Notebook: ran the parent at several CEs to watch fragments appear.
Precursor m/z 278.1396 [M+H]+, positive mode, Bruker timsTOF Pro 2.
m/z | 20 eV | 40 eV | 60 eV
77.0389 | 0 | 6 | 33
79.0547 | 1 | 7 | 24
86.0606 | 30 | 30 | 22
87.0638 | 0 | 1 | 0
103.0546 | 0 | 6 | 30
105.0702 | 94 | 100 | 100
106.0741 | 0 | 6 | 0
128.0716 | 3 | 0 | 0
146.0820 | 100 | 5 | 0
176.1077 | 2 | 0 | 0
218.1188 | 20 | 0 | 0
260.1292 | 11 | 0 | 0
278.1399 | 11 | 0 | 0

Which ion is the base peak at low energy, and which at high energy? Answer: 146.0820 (C6H12NO3+) and 105.0702 (C8H9+), respectively.
Q: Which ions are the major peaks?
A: 260.1292 C15H18NO3+; 218.1188 C13H16NO2+; 146.0820 C6H12NO3+; 105.0702 C8H9+; 103.0546 C8H7+; 86.0606 C4H8NO+; 79.0547 C6H7+; 77.0389 C6H5+
Q: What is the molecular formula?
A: C15H19NO4
Q: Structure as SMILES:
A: C1COCC(CC(=O)O)N1C(=O)C(C)c1ccccc1
